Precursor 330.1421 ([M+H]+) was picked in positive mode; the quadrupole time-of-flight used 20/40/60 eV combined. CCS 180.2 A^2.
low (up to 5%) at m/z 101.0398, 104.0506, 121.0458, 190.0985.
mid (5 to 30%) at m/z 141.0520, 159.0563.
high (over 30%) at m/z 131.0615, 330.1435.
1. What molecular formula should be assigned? C18H17F2N3O
2. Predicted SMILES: CC(c1c(F)cccc1F)N(C)C(=O)Cc1c[nH]c2ncccc12
